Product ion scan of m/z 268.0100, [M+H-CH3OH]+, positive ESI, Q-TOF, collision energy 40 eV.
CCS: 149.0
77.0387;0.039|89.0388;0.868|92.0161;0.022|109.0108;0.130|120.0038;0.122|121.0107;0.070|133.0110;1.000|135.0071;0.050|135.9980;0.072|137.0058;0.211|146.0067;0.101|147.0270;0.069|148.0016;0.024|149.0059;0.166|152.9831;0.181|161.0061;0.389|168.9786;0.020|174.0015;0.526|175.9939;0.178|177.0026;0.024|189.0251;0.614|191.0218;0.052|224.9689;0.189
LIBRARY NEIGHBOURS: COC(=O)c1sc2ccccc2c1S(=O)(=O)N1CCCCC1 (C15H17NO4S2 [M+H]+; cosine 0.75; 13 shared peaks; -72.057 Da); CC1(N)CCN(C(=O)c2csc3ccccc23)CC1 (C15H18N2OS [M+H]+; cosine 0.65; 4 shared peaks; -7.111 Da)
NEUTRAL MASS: 299.0286
FORMULA: C12H13NO4S2
PRECURSOR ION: C11H10NO3S2+
SMILES: COC(=O)c1sc2ccccc2c1S(=O)(=O)N(C)C
NAME: methyl 3-(dimethylsulfamoyl)-1-benzothiophene-2-carboxylate
